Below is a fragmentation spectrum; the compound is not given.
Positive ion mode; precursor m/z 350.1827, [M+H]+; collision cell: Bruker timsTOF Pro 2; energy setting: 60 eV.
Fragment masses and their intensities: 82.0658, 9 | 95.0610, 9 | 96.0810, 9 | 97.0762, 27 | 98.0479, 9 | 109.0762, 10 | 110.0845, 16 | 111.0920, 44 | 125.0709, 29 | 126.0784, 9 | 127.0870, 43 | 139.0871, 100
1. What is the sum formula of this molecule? C16H23N5O4
2. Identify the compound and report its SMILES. Cc1nn(C)c(C)c1OCC(=O)NC1COCC1Oc1cnn(C)c1
3. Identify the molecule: N-[(3S,4S)-4-[(1-methyl-1H-pyrazol-4-yl)oxy]oxolan-3-yl]-2-[(1,3,5-trimethyl-1H-pyrazol-4-yl)oxy]acetamide
